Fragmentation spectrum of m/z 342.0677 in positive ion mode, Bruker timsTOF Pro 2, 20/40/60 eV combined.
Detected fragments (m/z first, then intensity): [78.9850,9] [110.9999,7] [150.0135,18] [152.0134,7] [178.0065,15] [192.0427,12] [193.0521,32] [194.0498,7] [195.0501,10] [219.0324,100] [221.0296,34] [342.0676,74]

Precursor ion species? [M+H]+. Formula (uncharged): C14H16ClN3O3S. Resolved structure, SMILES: Cc1nn(-c2ccc(Cl)cc2)cc1C(=O)NCCS(C)(=O)=O.
